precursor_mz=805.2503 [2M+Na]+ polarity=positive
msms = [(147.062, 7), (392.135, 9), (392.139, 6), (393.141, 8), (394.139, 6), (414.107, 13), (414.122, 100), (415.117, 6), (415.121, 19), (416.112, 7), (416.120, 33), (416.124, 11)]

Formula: C19H22ClN3O4
Instrument: Bruker timsTOF Pro 2
Collision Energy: 40 eV
Ccs: 268.0
